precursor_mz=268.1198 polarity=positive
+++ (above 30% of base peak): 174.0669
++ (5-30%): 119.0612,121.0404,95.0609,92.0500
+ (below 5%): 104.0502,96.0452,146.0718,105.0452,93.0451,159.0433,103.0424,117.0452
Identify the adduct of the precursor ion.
[M+H]+
Candidate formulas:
C14H13N5O (+1.9 ppm), C13H18ClN3O (-4.9 ppm), C10H21NO5S (-5.7 ppm), C8H15F2N5O3 (-6.6 ppm), C9H13F4N5 (+6.8 ppm); 15 CHNOPSFCl formulas within 10 ppm
Predicted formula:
C14H13N5O
Looking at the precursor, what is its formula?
C14H14N5O+
Assigned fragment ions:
174.0669 C9H8N3O+; 146.0718 C8H8N3+; 121.0404 C6H5N2O+; 105.0452 C6H5N2+; 95.0609 C5H7N2+
Contained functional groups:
amide, pyridine, pyrazole
Write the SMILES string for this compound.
Cn1ncc(C(=O)Nc2cccnc2)c1-n1cccc1
Instrument:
Bruker timsTOF Pro 2
CE:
40 eV
CCS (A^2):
161.9
